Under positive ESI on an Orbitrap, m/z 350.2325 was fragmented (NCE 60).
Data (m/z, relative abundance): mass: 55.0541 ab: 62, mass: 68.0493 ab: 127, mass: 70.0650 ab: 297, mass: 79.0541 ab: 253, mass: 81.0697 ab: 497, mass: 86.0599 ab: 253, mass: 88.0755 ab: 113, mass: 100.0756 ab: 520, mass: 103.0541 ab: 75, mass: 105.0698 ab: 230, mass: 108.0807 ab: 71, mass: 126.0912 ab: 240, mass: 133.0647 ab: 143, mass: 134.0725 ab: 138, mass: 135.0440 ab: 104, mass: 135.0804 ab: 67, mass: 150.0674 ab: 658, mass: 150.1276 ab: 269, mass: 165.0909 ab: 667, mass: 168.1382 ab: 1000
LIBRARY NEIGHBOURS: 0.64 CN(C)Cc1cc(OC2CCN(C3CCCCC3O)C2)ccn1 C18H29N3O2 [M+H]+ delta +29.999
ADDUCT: [M+H]+
FORMULA: C20H31NO4
SMILES: COc1ccc(CCOC2CCCCC2N2CCC(O)C2)cc1OC
NAME: Vernakalant
